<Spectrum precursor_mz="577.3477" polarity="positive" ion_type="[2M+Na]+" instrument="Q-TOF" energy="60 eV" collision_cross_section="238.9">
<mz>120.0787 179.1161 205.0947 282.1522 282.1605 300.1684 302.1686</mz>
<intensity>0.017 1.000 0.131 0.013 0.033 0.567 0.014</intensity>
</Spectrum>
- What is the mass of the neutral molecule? 277.1790
- What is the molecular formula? C15H23N3O2
- What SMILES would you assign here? Cc1cc(C)c(C(=O)NC2(CC(N)=O)CCCCC2)[nH]1
